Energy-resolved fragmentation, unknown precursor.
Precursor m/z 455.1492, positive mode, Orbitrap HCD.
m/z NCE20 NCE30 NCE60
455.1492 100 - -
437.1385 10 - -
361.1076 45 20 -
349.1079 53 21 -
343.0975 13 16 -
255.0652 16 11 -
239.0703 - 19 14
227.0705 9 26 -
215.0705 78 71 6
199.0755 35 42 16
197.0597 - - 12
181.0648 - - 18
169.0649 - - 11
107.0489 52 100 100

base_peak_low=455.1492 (C28H23O6+); base_peak_high=107.0489 (C7H7O+)
In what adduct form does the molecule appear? [M+H]+
Main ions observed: 437.1385 C28H21O5+, 361.1076 C22H17O5+, 349.1079 C21H17O5+, 343.0975 C22H15O4+, 255.0652 C15H11O4+, 239.0703 C15H11O3+, 227.0705 C14H11O3+, 215.0705 C13H11O3+
Molecular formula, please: C28H22O6
So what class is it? 2-arylbenzofuran flavonoids
Deduced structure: Oc1ccc(C=Cc2cc(O)cc3c2C(c2cc(O)cc(O)c2)C(c2ccc(O)cc2)O3)cc1
What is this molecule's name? Epsilon-viniferin
